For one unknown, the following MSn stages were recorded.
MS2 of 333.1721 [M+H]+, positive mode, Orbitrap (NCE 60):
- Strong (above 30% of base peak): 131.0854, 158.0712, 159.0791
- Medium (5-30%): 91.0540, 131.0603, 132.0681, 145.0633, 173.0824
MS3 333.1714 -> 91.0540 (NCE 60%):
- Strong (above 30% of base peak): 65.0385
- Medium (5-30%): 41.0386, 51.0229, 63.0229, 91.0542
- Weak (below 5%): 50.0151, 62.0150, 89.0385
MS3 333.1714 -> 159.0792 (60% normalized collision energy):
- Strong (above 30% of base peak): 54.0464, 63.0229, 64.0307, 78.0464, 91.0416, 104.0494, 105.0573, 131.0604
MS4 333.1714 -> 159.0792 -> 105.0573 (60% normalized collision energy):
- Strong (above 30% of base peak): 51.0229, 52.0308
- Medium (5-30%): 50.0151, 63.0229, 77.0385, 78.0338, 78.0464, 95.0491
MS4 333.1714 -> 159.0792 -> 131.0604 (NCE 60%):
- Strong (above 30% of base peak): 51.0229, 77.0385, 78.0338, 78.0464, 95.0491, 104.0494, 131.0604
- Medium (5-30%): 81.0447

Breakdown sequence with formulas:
C20H21N4O+ -(C13H14N4O)-> C7H7+
C20H21N4O+ -(C11H12NO)-> C9H9N3+ -(C2H2N2)-> C7H7N+
C20H21N4O+ -(C11H12NO)-> C9H9N3+ -(CH2N)-> C8H7N2+
{"formula": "C20H20N4O", "smiles": "Cc1ccccc1C1(C(=O)NCc2ccc(-n3ccnc3)nc2)CC1"}
